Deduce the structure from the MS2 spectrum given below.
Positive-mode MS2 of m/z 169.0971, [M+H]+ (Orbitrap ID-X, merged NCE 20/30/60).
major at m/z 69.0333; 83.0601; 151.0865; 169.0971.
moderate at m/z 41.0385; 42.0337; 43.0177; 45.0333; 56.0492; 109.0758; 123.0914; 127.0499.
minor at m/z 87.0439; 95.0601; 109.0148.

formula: C8H12N2O2
name: 2-Methyl-3-(3-methyl-pyrazol-1-yl)-propionic acid
smiles: OC(=O)C(C)Cn1ccc(C)n1
